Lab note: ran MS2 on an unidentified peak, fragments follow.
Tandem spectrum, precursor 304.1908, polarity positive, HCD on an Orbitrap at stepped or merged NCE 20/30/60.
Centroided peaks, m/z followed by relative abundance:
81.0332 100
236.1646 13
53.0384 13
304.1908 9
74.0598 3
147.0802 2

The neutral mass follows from [M+H]+ as 304.1908 - 1.0073 = 303.1835 Da.
At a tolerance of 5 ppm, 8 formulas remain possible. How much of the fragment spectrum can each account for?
C18H25NO3 +0.3 ppm, 100%
C11H25N7OS -2.0 ppm, 98%
C13H26ClN5O +3.1 ppm, 98%
C15H26FNO4 -3.5 ppm, 88%
C12H26N5O2P +3.7 ppm, 98%
Consensus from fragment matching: C18H25NO3 (+0.3 ppm error, RDBE 7).
Going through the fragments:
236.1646 C14H22NO2+, loss of C4H4O
81.0332 C5H5O+, loss of C13H21NO2
53.0384 C4H5+, loss of C14H21NO3
Fragment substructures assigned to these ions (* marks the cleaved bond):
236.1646 *CNCC(O)COc1cc(C)ccc1C(C)C
81.0332 *Cc1ccco1
So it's c1ccc(CNCC(O)COc2cc(C)ccc2C(C)C)o1, which fits C18H25NO3.
